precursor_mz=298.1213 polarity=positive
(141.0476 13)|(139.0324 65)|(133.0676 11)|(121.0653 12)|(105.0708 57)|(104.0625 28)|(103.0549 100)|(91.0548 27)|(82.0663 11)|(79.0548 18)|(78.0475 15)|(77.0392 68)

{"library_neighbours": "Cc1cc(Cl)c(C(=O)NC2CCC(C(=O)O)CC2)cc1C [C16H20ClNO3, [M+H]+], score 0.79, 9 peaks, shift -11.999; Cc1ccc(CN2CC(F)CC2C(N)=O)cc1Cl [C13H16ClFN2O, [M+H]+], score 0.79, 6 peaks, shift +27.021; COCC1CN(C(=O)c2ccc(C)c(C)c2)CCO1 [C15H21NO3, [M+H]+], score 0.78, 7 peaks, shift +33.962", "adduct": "[M+H]+", "candidate_formulas": "C8H20ClN7OS (+0.6 ppm), C11H21F2N3S2 (-1.6 ppm), C15H20ClNO3 (+2.9 ppm), C10H17F6NO2 (-7.8 ppm); 32 CHNOPSFCl formulas within 10 ppm", "formula": "C15H20ClNO3", "fragments": "139.0324 C8H8Cl+; 105.0708 C8H9+; 104.0625 C8H8+; 103.0549 C8H7+; 77.0392 C6H5+", "smiles": "Cc1cc(OCC(=O)N2CC(C)(CO)C2)cc(C)c1Cl", "instrument": "Bruker timsTOF Pro 2", "collision_energy": "60 eV", "ccs": "176.1"}
